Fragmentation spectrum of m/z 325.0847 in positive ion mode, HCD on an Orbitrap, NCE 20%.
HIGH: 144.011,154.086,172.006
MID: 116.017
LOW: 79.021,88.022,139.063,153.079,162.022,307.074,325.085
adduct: [M+H]+
formula: C14H16N2O5S
smiles: COc1ccc(NC(=O)CN2C(=O)CSCC2=O)c(OC)c1
